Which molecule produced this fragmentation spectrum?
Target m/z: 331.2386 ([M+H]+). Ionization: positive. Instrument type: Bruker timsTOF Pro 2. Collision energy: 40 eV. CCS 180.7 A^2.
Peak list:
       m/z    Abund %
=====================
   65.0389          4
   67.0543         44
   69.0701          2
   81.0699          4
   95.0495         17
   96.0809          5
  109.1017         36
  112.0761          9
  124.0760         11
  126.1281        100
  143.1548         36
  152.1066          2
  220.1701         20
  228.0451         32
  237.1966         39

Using [M+H]+, the arithmetic 331.2386 - 1.0073 gives 330.2313 Da for M.
Tolerance 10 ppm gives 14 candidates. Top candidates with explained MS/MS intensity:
C17H31FN2O3 -1.7 ppm, 85%
C20H30N2O2 +1.8 ppm, 90%
C13H27FN8O +6.5 ppm, 90%
C17H34N2O2S -8.4 ppm, 85%
Parsimony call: C20H30N2O2 (+1.8 ppm, RDBE 7) beats C13H27FN8O, which covers the fragments equally but needs more heteroatom kinds.
Fragment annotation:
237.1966 C14H25N2O+, loss of C6H6O
143.1548 C8H19N2+, loss of C12H12O2
126.1281 C8H16N+, loss of C12H15NO2
109.1017 C8H13+, loss of C12H18N2O2
67.0543 C5H7+, loss of C15H24N2O2
Structural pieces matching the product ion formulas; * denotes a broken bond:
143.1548 *NCC1CCC(CN*)CC1
109.1017 *CC1CCC(C*)CC1
Taken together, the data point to N-[(4-{[(cyclopent-3-en-1-yl)formamido]methyl}cyclohexyl)methyl]cyclopent-3-ene-1-carboxamide (C20H30N2O2; O=C(NCC1CCC(CNC(=O)C2CC=CC2)CC1)C1CC=CC1).
